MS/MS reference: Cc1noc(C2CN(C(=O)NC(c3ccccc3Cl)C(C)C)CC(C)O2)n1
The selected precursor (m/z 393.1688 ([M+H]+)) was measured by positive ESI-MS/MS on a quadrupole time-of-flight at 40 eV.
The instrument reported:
210.0877:19[C9H12N3O3+] 184.1086:12[C8H14N3O2+] 152.0461:9[C6H6N3O2+] 139.0313:5 125.0157:100[C7H6Cl+] 100.0764:14[C5H10NO+] 83.0248:8[C3H3N2O+] 72.0817:2[C4H10N+]
Collision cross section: 187.2
